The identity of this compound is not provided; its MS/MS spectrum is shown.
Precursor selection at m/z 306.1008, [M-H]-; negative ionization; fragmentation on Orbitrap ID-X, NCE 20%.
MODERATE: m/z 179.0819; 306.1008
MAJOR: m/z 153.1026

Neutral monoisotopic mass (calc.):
307.1088
Major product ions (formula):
179.0819 C9H11N2O2-; 153.1026 C8H13N2O-
Precursor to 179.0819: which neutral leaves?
C6H6ClN
Formula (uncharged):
C15H18ClN3O2
Total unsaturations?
8
So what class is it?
Benzenoids > Benzene and substituted derivatives > N-phenylureas
Structure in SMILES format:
O=C(NNC(=O)C1C2CCCCC21)Nc1ccc(Cl)cc1
